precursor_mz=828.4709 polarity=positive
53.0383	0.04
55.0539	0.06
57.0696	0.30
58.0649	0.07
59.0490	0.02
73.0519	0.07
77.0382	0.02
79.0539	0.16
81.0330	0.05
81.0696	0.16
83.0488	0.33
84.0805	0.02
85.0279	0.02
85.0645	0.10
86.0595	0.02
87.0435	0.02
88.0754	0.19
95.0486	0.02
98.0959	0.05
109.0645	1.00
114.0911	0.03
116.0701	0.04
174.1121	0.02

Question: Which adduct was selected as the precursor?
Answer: [M+H]+
Question: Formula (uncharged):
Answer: C42H69NO15
Question: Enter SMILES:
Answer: COC1C(OC(C)=O)CC(=O)OC(C)CC=CC=CC(O)C(C)CC(CC=O)C1OC1OC(C)C(OC2CC(C)(O)C(OC(=O)CC(C)C)C(C)O2)C(N(C)C)C1O
Question: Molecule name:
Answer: josamycin
Question: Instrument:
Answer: Orbitrap ID-X
Question: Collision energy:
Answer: NCE 60%
